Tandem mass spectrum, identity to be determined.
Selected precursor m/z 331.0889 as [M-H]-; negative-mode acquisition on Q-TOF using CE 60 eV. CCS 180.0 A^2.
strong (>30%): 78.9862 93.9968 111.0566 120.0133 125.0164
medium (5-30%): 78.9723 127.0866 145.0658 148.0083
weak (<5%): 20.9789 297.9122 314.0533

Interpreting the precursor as [M-H]- gives M = 331.0889 + 1.0073, i.e. 332.0962 Da.
Formula: C14H21ClN2O3S, +0.1 ppm, RDBE 5 (one of 79 candidates at 10 ppm).
Observed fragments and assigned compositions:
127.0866 C6H11N2O-, loss of C8H9ClO2S
125.0164 C7H6Cl-, loss of C7H14N2O3S
120.0133 C3H6NO2S-, loss of C11H14ClNO
93.9968 CH4NO2S-, loss of C13H16ClNO
78.9862 CH3O2S-, loss of C13H17ClN2O
Spectrum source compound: CC(NS(C)(=O)=O)C(=O)NC(C)(C)Cc1ccccc1Cl, C14H21ClN2O3S.
